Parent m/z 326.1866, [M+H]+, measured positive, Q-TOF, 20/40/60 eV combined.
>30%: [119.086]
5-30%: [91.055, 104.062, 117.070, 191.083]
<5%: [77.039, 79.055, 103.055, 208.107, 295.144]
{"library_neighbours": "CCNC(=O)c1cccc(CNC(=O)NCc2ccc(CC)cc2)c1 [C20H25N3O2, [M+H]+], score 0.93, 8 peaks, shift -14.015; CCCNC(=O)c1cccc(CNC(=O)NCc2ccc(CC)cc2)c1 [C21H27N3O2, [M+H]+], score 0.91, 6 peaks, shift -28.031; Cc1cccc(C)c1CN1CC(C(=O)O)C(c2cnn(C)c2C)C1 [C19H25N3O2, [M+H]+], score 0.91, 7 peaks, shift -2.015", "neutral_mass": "325.1790", "candidate_formulas": "C19H23N3O2 (+0.9 ppm), C14H26F3N3S (-1.9 ppm), C16H27ClF3N (+2.8 ppm); 28 CHNOPSFCl formulas within 10 ppm", "formula": "C19H23N3O2", "fragments": "191.083 C10H11N2O2+, 119.086 C9H11+, 117.070 C9H9+, 104.062 C8H8+, 91.055 C7H7+", "diagnostic_ions": "91.055 = benzyl/tropylium; 77.039 = phenyl", "groups": "amide; urea; benzene ring", "smiles": "CCc1ccc(CNC(=O)NCc2cccc(C(=O)NC)c2)cc1"}
